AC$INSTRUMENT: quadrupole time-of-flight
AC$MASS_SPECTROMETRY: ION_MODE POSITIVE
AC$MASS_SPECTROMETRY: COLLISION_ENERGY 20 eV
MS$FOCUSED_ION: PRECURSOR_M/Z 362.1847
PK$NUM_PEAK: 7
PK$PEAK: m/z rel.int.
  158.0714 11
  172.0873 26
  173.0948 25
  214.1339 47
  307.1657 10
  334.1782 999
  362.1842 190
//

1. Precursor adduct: [M+H]+
2. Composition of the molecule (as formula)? C18H19N9
3. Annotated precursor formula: C18H20N9+
4. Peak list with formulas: 214.1339 C13H16N3+
5. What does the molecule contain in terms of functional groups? pyridine; pyrazole
6. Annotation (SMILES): N1(c2nccn3nnnc23)Cc2cnn(-c3ccncc3)c2CC(C)(C)C1
